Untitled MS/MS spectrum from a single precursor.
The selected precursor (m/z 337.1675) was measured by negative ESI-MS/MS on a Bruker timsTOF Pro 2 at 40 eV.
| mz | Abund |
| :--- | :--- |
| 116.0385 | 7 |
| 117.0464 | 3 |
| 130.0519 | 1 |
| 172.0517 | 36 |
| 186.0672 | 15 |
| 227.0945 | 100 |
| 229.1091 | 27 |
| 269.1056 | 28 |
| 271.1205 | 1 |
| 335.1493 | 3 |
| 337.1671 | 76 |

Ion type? [M-H]-. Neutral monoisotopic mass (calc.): 338.1743. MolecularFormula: C19H22N4O2. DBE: 11. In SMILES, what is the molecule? O=C(CC1C=CCC1)N1CCN(C(=O)c2ccc3[nH]cnc3c2)CC1.
